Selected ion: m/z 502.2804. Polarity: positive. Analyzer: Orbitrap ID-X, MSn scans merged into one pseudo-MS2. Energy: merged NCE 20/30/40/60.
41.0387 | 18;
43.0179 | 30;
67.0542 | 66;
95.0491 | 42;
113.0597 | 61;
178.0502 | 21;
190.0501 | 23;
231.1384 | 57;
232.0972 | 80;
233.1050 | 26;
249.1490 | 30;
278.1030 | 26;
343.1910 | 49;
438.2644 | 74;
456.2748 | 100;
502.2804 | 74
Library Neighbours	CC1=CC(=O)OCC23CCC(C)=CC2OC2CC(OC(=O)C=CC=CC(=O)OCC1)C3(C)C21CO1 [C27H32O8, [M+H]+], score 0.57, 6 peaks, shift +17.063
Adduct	[M+H]+
Candidate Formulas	C20H41ClFN5O6 (+0.4 ppm), C28H39NO7 (+0.9 ppm), C20H43N3O9S (+2.2 ppm); 70 CHNOPSFCl formulas within 5 ppm
Formula	C28H39NO7
Precursor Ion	C28H40NO7+
Fragments	456.2748 C27H38NO5+, 438.2644 C27H36NO4+, 232.0972 C13H14NO3+, 113.0597 C6H9O2+, 67.0542 C5H7+
Class	Amino acids, peptides, and analogues
Np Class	Terpenoids > Pseudoalkaloids
Smiles	CC(C)C(C(=O)O)N1Cc2c(cc(O)c3c2OC2(C3)C(C)CCC3C(C)(C)C(O)C(O)CC32C)C1=O
